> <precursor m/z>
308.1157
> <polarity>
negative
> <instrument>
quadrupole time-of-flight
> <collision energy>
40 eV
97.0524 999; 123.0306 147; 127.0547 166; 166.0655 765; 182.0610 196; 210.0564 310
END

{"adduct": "[M-H]-", "precursor_ion": "C16H14N5O2-", "formula": "C16H15N5O2", "groups": "amide, benzene ring", "smiles": "Cc1nc(NC(=O)CNC(=O)c2ccc3ccccc3c2)n[nH]1", "name": "N-(5-methyl-1H-1,2,4-triazol-3-yl)-2-[(naphthalen-2-yl)formamido]acetamide"}
